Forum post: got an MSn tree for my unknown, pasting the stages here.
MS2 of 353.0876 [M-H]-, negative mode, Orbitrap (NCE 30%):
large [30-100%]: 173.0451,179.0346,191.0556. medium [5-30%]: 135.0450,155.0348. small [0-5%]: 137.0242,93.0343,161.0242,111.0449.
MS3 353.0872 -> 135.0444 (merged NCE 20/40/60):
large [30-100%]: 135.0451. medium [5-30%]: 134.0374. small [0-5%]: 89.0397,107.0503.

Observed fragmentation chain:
C16H17O9- -(C8H10O7)-> C8H7O2-
Neutral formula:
C16H18O9
Chemical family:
Organooxygen compounds / Alcohols and polyols
NPClassifier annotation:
Shikimates and Phenylpropanoids / Phenylpropanoids (C6-C3)
Which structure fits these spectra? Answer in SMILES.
O=C(C=Cc1ccc(O)c(O)c1)OC1C(O)CC(O)(C(=O)O)CC1O
What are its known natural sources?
Prunus domestica, Morus alba and others
